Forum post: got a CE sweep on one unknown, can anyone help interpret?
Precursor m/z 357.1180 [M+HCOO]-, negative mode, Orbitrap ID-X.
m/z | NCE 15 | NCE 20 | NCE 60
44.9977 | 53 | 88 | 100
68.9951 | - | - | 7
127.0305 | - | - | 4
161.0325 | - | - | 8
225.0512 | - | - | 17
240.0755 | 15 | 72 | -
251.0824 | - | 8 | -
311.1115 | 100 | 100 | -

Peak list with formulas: 311.1115 C14H14F3N4O-; 240.0755 C11H9F3N3-. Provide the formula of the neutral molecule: C14H15F3N4O. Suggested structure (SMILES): CCNC(=O)CN(C)c1nc(C(F)(F)F)nc2ccccc12.
